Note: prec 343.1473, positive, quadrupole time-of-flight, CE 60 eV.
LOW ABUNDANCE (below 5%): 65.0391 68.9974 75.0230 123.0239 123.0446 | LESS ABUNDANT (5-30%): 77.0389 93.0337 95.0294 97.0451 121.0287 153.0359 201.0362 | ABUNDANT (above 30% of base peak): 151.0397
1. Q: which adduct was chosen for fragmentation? [M+H]+
2. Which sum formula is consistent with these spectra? C16H20F2N2O4
3. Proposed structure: O=C(NCc1cc2c(cc1OC(F)F)OCO2)NC1CCCCC1
